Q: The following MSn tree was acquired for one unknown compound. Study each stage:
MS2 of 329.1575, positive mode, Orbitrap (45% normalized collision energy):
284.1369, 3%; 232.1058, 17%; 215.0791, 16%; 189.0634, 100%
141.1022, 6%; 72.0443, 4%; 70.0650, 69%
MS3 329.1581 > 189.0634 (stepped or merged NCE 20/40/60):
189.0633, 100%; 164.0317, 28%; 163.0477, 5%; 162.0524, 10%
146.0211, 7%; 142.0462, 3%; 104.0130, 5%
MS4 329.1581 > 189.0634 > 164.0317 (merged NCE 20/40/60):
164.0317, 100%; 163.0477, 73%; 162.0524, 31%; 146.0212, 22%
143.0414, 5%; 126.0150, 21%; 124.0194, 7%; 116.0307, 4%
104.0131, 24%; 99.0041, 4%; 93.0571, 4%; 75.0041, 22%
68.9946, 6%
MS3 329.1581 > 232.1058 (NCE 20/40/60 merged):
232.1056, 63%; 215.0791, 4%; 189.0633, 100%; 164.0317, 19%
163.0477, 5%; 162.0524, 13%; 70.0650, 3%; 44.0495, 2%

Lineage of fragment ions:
C15H20F3N4O+ -(C7H12N2O)-> C8H8F3N2+
C15H20F3N4O+ -(C5H7NO)-> C10H13F3N3+
Ionized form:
[M+H]+
Elemental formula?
C15H19F3N4O
Predicted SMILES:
O=C1NCCCC1N1CCN(c2ccc(C(F)(F)F)cn2)CC1
